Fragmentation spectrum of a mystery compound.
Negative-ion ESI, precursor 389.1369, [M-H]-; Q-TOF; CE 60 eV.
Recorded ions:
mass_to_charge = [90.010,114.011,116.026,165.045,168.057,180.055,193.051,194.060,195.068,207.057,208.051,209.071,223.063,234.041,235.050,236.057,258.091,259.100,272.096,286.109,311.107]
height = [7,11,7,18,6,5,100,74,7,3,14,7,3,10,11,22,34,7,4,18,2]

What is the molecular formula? C20H18N6O3
Putative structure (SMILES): O=C(NOCCO)c1cc(-c2cccnc2)nc2c1cnn2Cc1cccnc1
